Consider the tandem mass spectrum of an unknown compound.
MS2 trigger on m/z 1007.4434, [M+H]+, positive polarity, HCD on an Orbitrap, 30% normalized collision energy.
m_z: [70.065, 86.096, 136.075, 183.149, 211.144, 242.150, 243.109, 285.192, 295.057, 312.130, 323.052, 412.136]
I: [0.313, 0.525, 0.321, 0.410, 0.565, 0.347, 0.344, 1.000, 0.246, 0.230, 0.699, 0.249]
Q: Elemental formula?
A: C43H66N12O12S2
Q: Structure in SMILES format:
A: N1C(=O)C(Cc2ccc(O)cc2)NC(=O)C(N)CSSCC(C(=O)N2CCCC2C(=O)NC(CC(C)C)C(=O)NCC(N)=O)NC(=O)C(CC(N)=O)NC(=O)C(CCC(N)=O)NC(=O)C1C(C)CC
Q: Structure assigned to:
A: oxystin
Q: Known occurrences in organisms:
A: Oxystelma esculentum
